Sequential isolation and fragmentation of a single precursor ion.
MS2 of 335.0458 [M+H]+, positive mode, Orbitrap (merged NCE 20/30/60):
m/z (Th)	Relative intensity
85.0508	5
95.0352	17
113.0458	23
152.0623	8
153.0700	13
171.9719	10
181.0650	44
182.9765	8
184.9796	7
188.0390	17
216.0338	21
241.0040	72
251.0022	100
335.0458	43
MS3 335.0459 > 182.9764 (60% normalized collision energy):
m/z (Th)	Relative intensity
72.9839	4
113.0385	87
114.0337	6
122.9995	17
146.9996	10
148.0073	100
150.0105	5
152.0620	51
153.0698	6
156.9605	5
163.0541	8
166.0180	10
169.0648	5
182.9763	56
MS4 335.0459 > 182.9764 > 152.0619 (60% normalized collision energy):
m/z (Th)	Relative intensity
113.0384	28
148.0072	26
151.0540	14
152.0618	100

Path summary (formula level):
C15H13Cl2N4O+ -(C6H8N4O)-> C9H5Cl2+
Molecular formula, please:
C15H12Cl2N4O
Structural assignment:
n1cnn2c1NC(c1ccc(Cl)c(Cl)c1)CC2c1ccco1
Compound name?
5-(3,4-dichlorophenyl)-7-(2-furyl)-4,5,6,7-tetrahydro[1,2,4]triazolo[1,5-a]pyrimidine
